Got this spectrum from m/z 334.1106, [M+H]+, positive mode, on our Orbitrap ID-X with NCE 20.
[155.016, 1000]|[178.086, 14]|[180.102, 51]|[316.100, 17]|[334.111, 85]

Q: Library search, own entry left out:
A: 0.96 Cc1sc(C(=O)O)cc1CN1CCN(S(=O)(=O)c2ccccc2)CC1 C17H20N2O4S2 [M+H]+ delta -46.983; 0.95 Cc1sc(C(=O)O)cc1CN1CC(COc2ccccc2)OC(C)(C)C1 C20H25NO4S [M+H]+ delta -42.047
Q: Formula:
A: C17H19NO4S
Q: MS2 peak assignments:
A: 180.102 C10H14NO2+, 155.016 C7H7O2S+
Q: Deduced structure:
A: Cc1sc(C(=O)O)cc1CN(C)CC1COc2ccccc2O1
